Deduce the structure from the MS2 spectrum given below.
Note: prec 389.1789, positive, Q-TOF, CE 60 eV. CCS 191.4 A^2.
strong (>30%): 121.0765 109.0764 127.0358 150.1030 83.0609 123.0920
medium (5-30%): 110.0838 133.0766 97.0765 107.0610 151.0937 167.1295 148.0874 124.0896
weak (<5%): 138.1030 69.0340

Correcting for [M+H]+, the parent compound comes out at 389.1789 - 1.0073 = 388.1716 Da.
Accurate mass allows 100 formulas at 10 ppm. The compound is C20H22F2N4O2 (+1.4 ppm, 11 rings plus double bonds).
Which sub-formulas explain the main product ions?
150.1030 C8H12N3+, loss of C12H11F2NO2
127.0358 C7H5F2+, loss of C13H18N4O2
121.0765 C7H9N2+, loss of C13H14F2N2O2
109.0764 C6H9N2+, loss of C14H14F2N2O2
83.0609 C4H7N2+, loss of C16H16F2N2O2
Parts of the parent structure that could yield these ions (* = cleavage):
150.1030 *C1CN(*)CC1c1nccn1C
127.0358 *Cc1cc(F)ccc1F
109.0764 *CC(*)c1nccn1C
83.0609 *c1nccn1C
With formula C20H22F2N4O2, the structure that explains the spectrum is Cn1ccnc1C1CN(C(=O)Cc2cc(F)ccc2F)CC1NC(=O)C1CC1.
